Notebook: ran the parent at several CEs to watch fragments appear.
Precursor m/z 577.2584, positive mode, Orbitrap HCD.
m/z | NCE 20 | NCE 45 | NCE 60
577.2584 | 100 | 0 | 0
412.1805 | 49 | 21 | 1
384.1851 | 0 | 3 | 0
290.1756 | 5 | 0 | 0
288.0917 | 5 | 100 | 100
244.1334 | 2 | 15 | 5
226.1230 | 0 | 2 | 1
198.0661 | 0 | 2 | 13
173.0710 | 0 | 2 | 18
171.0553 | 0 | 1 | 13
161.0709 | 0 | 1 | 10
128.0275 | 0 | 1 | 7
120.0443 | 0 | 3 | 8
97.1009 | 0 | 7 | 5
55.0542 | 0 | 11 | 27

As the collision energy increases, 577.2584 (C30H37N6O4S+) gives way to 288.0917 (C13H14N5OS+) as the dominant ion.
Adduct	[M+H]+
Formula	C30H36N6O4S
Smiles	CCOC(=O)c1cccc(NC(=O)CCCCCCCSc2nnc(Cc3nn(C)c(=O)c4ccccc34)n2C)c1
Name	IL-15-IN-1
